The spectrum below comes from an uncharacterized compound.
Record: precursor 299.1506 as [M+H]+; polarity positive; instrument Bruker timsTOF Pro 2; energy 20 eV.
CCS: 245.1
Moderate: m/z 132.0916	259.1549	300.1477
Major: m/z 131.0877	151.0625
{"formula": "C16H18N4O2", "name": "4-({3-methyl-[1,2]oxazolo[5,4-d]pyrimidin-4-yl}amino)-4-phenylbutan-1-ol", "smiles": "Cc1noc2ncnc(NC(CCCO)c3ccccc3)c12"}
